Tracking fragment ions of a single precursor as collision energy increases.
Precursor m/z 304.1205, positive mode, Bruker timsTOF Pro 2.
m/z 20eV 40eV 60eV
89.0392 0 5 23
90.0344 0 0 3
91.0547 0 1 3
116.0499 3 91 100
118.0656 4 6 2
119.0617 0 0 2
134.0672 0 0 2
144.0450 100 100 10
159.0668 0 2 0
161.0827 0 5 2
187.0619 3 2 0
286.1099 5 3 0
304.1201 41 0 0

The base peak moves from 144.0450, C9H6NO+, at the lowest energy to 116.0499, C8H6N+, at the highest.
Precursor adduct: [M+H]+
So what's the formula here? C17H13N5O
What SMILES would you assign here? O=C(Nc1cccc(-c2nnc[nH]2)c1)c1cccc2cc[nH]c12
